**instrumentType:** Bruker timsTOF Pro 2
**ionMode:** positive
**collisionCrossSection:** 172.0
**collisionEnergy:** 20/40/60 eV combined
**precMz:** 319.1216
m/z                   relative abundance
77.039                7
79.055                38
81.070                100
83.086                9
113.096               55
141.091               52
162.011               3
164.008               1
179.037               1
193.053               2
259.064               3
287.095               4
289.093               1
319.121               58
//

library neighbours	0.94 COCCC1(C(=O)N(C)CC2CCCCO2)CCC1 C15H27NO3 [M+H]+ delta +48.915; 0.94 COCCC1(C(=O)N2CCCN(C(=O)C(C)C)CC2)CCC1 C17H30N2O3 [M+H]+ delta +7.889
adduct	[M+H]+
formula	C17H19ClN2O2
fragments	287.095 C16H16ClN2O+; 162.011 C9H5ClN+; 141.091 C8H13O2+; 113.096 C7H13O+; 83.086 C6H11+; 81.070 C6H9+; 79.055 C6H7+; 77.039 C6H5+
neutral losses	CH4O (methanol) to 287.095
groups	amide; methoxy; benzene ring; pyridine; aryl chloride
smiles	COCCC1(C(=O)Nc2ccc3cccc(Cl)c3n2)CCC1
name	N-(8-chloroquinolin-2-yl)-1-(2-methoxyethyl)cyclobutane-1-carboxamide
